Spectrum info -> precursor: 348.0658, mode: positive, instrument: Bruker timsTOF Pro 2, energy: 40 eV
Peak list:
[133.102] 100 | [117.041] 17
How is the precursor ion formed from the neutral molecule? [M+H]+
Deduce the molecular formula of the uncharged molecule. C14H18ClNO5S
Substructure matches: ester, methoxy, sulfonamide, benzene ring, aryl chloride
What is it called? methyl 3-methoxy-1-(N-methyl-3-chlorobenzenesulfonamido)cyclobutane-1-carboxylate
Which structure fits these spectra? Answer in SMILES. COC(=O)C1(N(C)S(=O)(=O)c2cccc(Cl)c2)CC(OC)C1
